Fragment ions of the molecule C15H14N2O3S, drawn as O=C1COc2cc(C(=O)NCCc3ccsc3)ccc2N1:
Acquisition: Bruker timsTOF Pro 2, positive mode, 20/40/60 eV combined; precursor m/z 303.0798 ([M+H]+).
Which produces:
176.0352;100.0 (C9H6NO3+)
148.0401;15.6 (C8H6NO2+)
120.0451;3.8 (C7H6NO+)
111.0270;17.8 (C6H7S+)
106.0296;7.4 (C6H4NO+)
92.0503;5.5 (C6H6N+)
78.0342;2.8 (C5H4N+)
77.0390;4.5 (C6H5+)
65.0389;2.0 (C5H5+)
CCS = 170.2
